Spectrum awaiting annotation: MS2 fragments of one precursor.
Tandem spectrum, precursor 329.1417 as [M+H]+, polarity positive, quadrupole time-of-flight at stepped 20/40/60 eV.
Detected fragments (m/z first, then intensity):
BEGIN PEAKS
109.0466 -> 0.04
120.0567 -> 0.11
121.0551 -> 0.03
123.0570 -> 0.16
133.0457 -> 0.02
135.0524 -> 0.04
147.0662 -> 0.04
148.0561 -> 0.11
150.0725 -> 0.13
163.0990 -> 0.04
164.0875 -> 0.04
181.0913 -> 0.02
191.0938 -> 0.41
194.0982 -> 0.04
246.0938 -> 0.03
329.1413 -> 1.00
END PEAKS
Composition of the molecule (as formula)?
C17H17FN4O2
Structure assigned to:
5-{[2-(2-fluorophenyl)morpholin-4-yl]methyl}-4H,7H-pyrazolo[1,5-a]pyrimidin-7-one
Which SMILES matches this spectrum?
O=c1cc(CN2CCOC(c3ccccc3F)C2)[nH]c2ccnn12
